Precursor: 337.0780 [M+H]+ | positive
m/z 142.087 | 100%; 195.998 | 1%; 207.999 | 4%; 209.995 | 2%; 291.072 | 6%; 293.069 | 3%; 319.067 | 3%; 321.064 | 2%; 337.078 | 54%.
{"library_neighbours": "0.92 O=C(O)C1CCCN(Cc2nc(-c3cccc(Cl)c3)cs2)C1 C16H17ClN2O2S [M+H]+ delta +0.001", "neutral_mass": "336.0699", "formula": "C16H17ClN2O2S", "precursor_ion": "C16H18ClN2O2S+", "fragments": "319.067 C16H16ClN2OS+, 291.072 C15H16ClN2S+, 207.999 C10H7ClNS+, 142.087 C7H12NO2+", "neutral_losses": "H2O (water) to 319.067, CH2O2 (formic acid (or H2O + CO)) to 291.072", "rdbe": "9", "smiles": "CC1(C(=O)O)CCN(Cc2nc(-c3cccc(Cl)c3)cs2)C1", "instrument": "Bruker timsTOF Pro 2", "collision_energy": "20 eV", "ccs": "178.7"}
